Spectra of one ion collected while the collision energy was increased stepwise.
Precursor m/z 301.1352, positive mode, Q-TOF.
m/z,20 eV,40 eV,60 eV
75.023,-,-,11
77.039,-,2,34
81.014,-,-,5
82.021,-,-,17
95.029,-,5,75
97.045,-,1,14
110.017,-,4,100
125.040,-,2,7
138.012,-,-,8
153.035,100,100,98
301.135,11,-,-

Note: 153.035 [C8H6FO2+] is the top peak at low CE, replaced by 110.017 [C6H3FO+] once the energy is high.
Which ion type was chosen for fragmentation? [M+H]+
Provide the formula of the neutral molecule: C17H17FN2O2
Any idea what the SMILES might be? COc1ccc(C(=O)N(Cc2ccccn2)C2CC2)c(F)c1
